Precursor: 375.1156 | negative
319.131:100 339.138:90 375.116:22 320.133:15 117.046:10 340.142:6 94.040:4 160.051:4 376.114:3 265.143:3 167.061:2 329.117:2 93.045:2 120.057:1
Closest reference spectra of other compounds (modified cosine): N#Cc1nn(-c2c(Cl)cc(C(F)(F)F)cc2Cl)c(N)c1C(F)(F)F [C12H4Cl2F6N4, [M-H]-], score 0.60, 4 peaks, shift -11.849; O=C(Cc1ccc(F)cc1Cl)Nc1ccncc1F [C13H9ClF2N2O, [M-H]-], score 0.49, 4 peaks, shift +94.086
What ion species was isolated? [M+Cl]-
Candidate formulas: C16H22ClFN4O (-1.2 ppm), C17H17FN6O (+4.1 ppm), C11H22F2N6O2S (-9.1 ppm); 58 CHNOPSFCl formulas within 10 ppm
Give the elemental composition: C17H17FN6O
Main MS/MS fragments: 339.138 C17H16FN6O-, 319.131 C17H15N6O-, 160.051 C8H6N3O-, 117.046 C7H5N2-, 94.040 C4H4N3-
Translate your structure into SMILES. O=C(NCC1CC(F)CN1c1cccnn1)c1ccc2nccn2c1
Instrument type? Bruker timsTOF Pro 2
Energy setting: stepped 20/40/60 eV
CCS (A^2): 187.4
